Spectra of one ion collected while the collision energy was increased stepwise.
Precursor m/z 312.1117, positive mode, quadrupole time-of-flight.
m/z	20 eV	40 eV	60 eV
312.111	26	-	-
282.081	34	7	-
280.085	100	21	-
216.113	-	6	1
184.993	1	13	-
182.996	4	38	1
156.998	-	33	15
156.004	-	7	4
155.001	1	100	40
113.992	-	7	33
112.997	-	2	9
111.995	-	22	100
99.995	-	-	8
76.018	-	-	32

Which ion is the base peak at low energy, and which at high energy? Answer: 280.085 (C13H15ClN3O2+) and 111.995 (C5H3ClN+), respectively.
Question: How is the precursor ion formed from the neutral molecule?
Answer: [M+H]+
Question: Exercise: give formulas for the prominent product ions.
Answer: 280.085 C13H15ClN3O2+, 182.996 C7H4ClN2O2+, 155.001 C6H4ClN2O+, 111.995 C5H3ClN+, 76.018 C5H2N+
Question: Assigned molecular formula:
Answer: C14H18ClN3O3
Question: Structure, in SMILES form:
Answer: C1CCCN(C(=O)c2ncc(C(N)=O)cc2Cl)C1COC
Question: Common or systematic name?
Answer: 5-chloro-6-[2-(methoxymethyl)piperidine-1-carbonyl]pyridine-3-carboxamide
